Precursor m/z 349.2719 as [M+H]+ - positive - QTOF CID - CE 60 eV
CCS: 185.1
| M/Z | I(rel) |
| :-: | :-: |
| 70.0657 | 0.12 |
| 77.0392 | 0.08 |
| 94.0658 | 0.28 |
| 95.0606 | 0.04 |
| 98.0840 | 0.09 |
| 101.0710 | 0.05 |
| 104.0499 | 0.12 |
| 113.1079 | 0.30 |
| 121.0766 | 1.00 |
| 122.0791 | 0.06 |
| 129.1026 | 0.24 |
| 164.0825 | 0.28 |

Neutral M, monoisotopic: 348.2638. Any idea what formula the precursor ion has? C18H33N6O+. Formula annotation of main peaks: 164.0825 C8H10N3O+; 129.1026 C6H13N2O+; 121.0766 C7H9N2+; 113.1079 C6H13N2+; 94.0658 C6H8N+. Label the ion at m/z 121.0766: C7H9N2+. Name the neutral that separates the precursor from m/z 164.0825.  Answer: C10H23N3. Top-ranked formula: C18H32N6O. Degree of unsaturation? 6. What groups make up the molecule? tertiary amine, urea, piperazine, imidazole. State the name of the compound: 1-[2-methyl-4-(4-methylpiperazin-1-yl)butan-2-yl]-3-(4,5,6,7-tetrahydro-1H-1,3-benzodiazol-5-yl)urea. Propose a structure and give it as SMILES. CN1CCN(CCC(C)(C)NC(=O)NC2CCc3[nH]cnc3C2)CC1.
